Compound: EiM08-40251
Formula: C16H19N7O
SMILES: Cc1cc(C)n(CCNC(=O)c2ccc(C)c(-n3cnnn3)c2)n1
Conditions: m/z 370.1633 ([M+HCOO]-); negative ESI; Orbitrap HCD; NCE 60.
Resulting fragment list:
95.061 ... 100
44.998 ... 31
131.061 ... 20
186.066 ... 10
200.082 ... 10
170.071 ... 9
156.056 ... 4
41.998 ... 3
130.053 ... 3
174.066 ... 2
